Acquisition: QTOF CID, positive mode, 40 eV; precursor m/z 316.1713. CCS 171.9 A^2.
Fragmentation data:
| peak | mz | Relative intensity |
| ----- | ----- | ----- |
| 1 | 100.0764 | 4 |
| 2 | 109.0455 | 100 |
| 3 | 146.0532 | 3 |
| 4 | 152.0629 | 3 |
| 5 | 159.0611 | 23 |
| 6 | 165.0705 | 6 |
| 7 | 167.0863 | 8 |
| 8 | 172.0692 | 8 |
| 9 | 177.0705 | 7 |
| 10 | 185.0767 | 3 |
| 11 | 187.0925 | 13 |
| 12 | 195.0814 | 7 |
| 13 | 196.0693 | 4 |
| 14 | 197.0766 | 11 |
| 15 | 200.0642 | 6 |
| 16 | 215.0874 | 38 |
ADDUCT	[M+H]+
PRECURSOR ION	C19H23FNO2+
FORMULA	C19H22FNO2
RDBE	9
GROUPS	alcohol, tertiary amine, benzene ring, pyrrolidine, aryl fluoride
SMILES	OCC1CCCN1Cc1cccc(OCc2ccccc2F)c1
